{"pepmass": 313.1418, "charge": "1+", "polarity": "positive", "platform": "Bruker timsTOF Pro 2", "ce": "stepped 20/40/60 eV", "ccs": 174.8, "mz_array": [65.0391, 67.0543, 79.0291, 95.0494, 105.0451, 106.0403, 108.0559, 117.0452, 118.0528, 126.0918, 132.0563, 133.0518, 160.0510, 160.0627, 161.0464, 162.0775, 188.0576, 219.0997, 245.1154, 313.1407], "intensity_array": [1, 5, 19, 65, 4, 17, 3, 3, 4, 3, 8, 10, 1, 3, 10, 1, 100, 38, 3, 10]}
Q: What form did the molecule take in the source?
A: [M+H]+
Q: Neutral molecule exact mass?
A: 312.1335
Q: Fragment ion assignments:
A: 219.0997 C9H11N6O+; 188.0576 C8H6N5O+; 95.0494 C6H7O+; 79.0291 C4H3N2+; 67.0543 C5H7+
Q: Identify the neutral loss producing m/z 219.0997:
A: C6H6O
Q: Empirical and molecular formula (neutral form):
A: C15H16N6O2
Q: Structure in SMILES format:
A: N(C(=O)N(C)C(C)c1ccco1)c1cnn(-c2ncccn2)c1
